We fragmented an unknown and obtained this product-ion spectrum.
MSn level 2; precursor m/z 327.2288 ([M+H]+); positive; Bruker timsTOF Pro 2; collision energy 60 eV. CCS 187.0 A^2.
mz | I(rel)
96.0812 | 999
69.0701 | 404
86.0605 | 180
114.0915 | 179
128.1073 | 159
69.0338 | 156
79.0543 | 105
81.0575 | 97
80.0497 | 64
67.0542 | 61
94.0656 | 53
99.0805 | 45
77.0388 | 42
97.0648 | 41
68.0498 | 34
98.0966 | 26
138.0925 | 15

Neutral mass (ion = [M+H]+): 327.2288 - 1.0073 = 326.2215 Da.
Of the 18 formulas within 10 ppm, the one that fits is C17H30N2O4 (+3.0 ppm, RDBE 4).
So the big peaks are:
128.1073 C7H14NO+, loss of C10H17NO3
114.0915 C6H12NO+, loss of C11H19NO3
96.0812 C6H10N+, loss of C11H21NO4
86.0605 C4H8NO+, loss of C13H23NO3
81.0575 C5H7N+, loss of C12H24NO4
80.0497 C5H6N+, loss of C12H25NO4
79.0543 C6H7+, loss of C11H24N2O4
69.0701 C5H9+, loss of C12H22N2O4
69.0338 C4H5O+, loss of C13H26N2O3
Matched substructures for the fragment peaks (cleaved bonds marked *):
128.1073 *N1CCC(*)(COC)CC1
114.0915 *NC(=O)C1CCCC1
69.0701 *C1CCCC1
69.0338 *C(=O)CC(*)C
The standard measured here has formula C17H30N2O4 and structure COCC1(O)CCN(C(=O)CC(C)NC(=O)C2CCCC2)CC1.
